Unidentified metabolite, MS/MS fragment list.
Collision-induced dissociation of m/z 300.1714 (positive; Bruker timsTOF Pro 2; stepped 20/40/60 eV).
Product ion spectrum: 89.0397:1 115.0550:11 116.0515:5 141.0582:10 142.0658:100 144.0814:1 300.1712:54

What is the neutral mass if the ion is [M+H]+? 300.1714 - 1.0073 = 299.1641 Da.
formula_candidates=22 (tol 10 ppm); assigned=C17H21N3O2; error=+2.5 ppm; rdbe=9
Peak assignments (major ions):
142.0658 C10H8N+, loss of C7H14N2O2
141.0582 C10H7N+, loss of C7H15N2O2
What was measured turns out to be COCC(=O)N1CCN(Cc2cccc3cccnc23)CC1, i.e. C17H21N3O2.
